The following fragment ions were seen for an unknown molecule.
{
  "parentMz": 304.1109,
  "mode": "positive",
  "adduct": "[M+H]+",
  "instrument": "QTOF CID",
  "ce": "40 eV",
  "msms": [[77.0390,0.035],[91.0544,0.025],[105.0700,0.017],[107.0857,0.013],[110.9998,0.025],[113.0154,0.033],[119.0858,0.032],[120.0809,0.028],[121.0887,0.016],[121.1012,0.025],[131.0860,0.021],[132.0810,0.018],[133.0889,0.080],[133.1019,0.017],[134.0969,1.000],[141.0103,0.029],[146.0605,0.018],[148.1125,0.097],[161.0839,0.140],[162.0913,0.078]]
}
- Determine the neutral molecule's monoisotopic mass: 303.1026
- Determine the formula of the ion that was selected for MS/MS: C17H19ClNO2+
- What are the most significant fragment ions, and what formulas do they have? 162.0913 C10H12NO+; 161.0839 C10H11NO+; 148.1125 C10H14N+; 134.0969 C9H12N+; 133.0889 C9H11N+; 119.0858 C9H11+; 113.0154 C6H6Cl+; 77.0390 C6H5+
- The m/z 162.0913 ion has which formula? C10H12NO+
- Seeing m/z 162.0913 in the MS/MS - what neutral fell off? C7H7ClO
- List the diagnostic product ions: 77.0390 = phenyl
- Determine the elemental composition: C17H18ClNO2
- IHD? 9
- Notes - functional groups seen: amide; benzene ring; aryl chloride
- Any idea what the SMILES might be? Cc1cc(C)c(NC(=O)COc2ccccc2Cl)c(C)c1
